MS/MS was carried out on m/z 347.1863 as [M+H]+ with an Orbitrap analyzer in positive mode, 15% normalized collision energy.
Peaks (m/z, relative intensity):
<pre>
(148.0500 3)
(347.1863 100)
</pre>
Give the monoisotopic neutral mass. 346.1794. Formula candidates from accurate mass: C15H29F3O3S (+0.2 ppm), C21H22N4O (-1.0 ppm), C18H28F2O2S (+3.5 ppm), C10H24F2N6O5 (+4.0 ppm); 22 CHNOPSFCl formulas within 5 ppm. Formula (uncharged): C21H22N4O. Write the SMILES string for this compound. Cc1ccccc1C1CC(N(C(=O)c2cnc3nccn3c2)C2CC2)C1.
